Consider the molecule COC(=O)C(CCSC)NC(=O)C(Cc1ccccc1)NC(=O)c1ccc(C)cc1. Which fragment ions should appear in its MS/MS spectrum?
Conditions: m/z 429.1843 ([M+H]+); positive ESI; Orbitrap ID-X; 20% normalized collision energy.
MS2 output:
> 30 %: 119.0487 [C8H7O+]; 164.0734 [C6H14NO2S+]; 238.1218 [C16H16NO+]; 266.1168 [C17H16NO2+]
5–30 %: 104.0523 [C4H10NS+]; 147.0469 [C6H11O2S+]
